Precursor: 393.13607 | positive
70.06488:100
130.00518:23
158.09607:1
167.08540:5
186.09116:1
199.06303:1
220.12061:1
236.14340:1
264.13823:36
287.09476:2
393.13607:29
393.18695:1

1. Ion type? [M+H]+
2. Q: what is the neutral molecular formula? C23H21ClN2O2
3. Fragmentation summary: 264.13823 C18H18NO+, 167.08540 C13H11+, 130.00518 C5H5ClNO+, 70.06488 C4H8N+
4. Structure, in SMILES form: O=C(C(c1ccccc1)c1ccccc1)N1CCC(Oc2ccncc2Cl)C1
5. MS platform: Orbitrap ID-X
6. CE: 20% (normalized)
